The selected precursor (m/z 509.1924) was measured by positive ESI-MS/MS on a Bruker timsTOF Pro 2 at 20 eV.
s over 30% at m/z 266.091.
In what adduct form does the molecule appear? [2M+Na]+
MolecularFormula: C13H13N3O2
Major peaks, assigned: 266.091 C13H13N3NaO2+
